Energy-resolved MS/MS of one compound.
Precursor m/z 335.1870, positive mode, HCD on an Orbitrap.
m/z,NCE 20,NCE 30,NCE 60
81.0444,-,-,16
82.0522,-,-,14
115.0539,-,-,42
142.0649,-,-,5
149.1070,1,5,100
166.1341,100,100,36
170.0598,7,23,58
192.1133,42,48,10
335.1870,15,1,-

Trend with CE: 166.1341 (C9H16N3+) dominant early, 149.1070 (C9H13N2+) dominant late.
Question: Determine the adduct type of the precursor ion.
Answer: [M+H]+
Question: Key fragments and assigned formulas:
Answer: 192.1133 C10H14N3O+; 170.0598 C11H8NO+; 166.1341 C9H16N3+; 149.1070 C9H13N2+; 82.0522 C4H6N2+; 81.0444 C4H5N2+
Question: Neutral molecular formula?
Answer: C20H22N4O
Question: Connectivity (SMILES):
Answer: O=C(c1ccc(-c2ccccc2)[nH]1)N1CCC(Cc2ncc[nH]2)CC1
